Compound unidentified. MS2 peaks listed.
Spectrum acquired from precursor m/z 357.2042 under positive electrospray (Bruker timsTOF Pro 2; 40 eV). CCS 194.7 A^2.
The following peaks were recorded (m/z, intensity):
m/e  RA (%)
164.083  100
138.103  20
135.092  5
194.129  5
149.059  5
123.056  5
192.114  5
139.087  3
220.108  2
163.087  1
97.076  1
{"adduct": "[M+H]+", "formula": "C18H24N6O2", "smiles": "CCc1cc(NC(=O)C2CC(=O)N(C)C2c2cnn(C)c2C)nc(C)n1"}
